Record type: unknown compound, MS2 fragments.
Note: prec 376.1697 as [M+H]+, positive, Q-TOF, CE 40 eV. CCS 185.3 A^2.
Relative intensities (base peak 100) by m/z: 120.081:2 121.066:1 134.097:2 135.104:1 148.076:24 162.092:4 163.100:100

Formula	C19H25N3O3S
Smiles	CCc1nc(S(=O)(=O)N2CCOc3c(C)cc(C)cc32)cn1CC1CC1
Name	4-{[1-(cyclopropylmethyl)-2-ethyl-1H-imidazol-4-yl]sulfonyl}-6,8-dimethyl-3,4-dihydro-2H-1,4-benzoxazine
